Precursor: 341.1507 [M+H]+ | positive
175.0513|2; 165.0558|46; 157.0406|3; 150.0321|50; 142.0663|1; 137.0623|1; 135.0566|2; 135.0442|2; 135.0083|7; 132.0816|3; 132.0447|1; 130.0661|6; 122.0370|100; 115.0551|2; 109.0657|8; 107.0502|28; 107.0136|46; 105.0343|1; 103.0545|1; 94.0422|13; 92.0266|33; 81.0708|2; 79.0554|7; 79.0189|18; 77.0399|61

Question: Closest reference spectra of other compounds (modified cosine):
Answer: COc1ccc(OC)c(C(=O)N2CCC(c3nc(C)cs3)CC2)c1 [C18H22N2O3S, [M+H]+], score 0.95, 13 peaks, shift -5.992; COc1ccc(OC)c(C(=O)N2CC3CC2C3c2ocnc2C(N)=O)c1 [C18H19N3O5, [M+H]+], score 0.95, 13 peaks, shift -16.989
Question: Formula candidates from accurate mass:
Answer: C17H25FN2S2 (-2.6 ppm), C10H22FN6O4P (+3.0 ppm), C19H20N2O4 (+3.3 ppm), C17H22F2N2OS (+3.9 ppm), C19H23ClF2O (+8.4 ppm); 61 CHNOPSFCl formulas within 10 ppm
Question: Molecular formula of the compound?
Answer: C19H20N2O4
Question: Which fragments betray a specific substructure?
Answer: 77.0399 = phenyl
Question: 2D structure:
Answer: COc1ccc(OC)c(C(=O)N2CCCc3c(C(N)=O)cccc32)c1
Question: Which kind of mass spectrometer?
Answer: Bruker timsTOF Pro 2
Question: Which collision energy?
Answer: 60 eV
Question: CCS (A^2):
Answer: 176.5
